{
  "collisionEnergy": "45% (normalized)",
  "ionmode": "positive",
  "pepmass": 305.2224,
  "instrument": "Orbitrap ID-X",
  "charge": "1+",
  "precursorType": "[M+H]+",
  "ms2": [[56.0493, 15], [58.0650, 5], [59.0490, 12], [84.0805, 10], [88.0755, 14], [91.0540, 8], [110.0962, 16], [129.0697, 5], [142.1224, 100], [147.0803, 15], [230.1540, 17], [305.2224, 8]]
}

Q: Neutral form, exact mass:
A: 304.2151
Q: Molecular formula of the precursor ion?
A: C18H29N2O2+
Q: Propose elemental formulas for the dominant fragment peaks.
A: 230.1540 C15H20NO+; 147.0803 C10H11O+; 142.1224 C8H16NO+; 110.0962 C7H12N+; 56.0493 C3H6N+
Q: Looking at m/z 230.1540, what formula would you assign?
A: C15H20NO+
Q: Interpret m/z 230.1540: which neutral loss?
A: C3H9NO
Q: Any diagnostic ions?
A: 91.0540 = benzyl/tropylium; 84.0805 = tetrahydropyridinium (piperidine type)
Q: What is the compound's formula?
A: C18H28N2O2
Q: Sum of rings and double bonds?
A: 6
Q: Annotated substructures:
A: amide; methoxy; tertiary amine; benzene ring; piperidine
Q: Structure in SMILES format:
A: c1ccccc1CCCC(=O)NC1CCN(CCOC)CC1
